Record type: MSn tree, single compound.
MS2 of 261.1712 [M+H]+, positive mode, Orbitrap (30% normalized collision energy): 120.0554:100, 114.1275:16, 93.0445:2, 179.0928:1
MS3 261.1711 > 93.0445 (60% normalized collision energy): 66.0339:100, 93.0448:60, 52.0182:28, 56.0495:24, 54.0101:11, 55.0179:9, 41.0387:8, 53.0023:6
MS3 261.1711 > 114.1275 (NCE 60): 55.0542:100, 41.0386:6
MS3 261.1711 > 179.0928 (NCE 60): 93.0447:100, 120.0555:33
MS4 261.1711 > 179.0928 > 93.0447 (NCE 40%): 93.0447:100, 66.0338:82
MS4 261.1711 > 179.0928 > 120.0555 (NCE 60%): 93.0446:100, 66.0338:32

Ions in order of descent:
C14H21N4O+ -(C9H16N2O)-> C5H5N2+
C14H21N4O+ -(C7H5N3O)-> C7H16N+
C14H21N4O+ -(C6H10)-> C8H11N4O+ -(C3H6N2O)-> C5H5N2+
C14H21N4O+ -(C6H10)-> C8H11N4O+ -(C2H5NO)-> C6H6N3+
1. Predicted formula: C14H20N4O
2. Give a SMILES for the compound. CN(C(=O)C1NCc2ncncc21)C1CCCCC1
